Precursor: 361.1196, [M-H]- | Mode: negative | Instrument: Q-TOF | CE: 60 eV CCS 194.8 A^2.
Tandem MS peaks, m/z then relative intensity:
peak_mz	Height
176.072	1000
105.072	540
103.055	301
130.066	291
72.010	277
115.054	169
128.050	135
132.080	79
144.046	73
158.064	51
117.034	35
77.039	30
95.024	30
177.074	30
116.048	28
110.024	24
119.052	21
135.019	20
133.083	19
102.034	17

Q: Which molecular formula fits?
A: C21H18N2O4
Q: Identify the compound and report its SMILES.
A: O=C(O)C1Cc2ccccc2CN1C(=O)Cc1coc(-c2ccccc2)n1
Q: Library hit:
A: 2-[2-(2-phenyl-1,3-oxazol-4-yl)acetyl]-1,2,3,4-tetrahydroisoquinoline-3-carboxylic acid
